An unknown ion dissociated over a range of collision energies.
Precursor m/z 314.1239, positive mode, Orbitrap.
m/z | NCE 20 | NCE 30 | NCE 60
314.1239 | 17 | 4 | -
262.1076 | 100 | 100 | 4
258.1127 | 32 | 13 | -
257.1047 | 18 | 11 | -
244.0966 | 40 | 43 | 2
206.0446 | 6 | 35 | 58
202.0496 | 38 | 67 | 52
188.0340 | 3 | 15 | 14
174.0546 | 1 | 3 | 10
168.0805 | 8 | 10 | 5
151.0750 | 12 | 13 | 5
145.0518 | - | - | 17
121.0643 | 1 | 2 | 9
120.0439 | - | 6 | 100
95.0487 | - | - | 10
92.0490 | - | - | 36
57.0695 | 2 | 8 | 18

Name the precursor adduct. [M+H]+. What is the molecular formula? C15H15N5O3. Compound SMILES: CCCCn1c(=O)c(C(=O)c2nn[nH]n2)c(O)c2ccccc21. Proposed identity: 1-butyl-4-hydroxy-3-(1H-tetraazol-5-ylcarbonyl)-2(1H)-quinolinone.
